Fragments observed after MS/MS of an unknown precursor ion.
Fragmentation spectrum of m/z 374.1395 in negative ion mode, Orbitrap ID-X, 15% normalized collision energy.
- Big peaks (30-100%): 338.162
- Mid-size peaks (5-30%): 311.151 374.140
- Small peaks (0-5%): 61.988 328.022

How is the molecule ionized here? [M+Cl]-. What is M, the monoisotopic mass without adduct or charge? 339.1695. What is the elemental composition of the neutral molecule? C18H21N5O2. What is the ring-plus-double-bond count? 11. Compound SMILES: COc1cccc2c(NC3CC(Cn4ccnc4)CC3O)ncnc12.
